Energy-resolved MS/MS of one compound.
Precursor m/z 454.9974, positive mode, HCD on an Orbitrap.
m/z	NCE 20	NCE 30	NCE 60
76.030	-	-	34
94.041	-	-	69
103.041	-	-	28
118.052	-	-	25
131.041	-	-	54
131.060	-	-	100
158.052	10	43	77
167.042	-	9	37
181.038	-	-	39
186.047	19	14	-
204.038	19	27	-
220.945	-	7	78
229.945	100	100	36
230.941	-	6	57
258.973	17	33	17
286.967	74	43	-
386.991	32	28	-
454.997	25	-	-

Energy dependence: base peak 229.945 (C7H5IN+) at low CE -> 131.060 (C8H7N2+) at high CE.
Adduct	[M+H]+
Formula	C14H11F4IN4O
Smiles	O=C(Cn1nc(C(F)F)cc1C(F)F)NN=Cc1cccc(I)c1
Name	2-[3,5-bis(difluoromethyl)-1H-pyrazol-1-yl]-N'-(3-iodobenzylidene)acetohydrazide
